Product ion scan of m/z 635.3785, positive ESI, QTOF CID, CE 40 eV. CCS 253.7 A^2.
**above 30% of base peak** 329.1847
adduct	[2M+Na]+
formula	C17H26N2O3
precursor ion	C34H52N4NaO6+
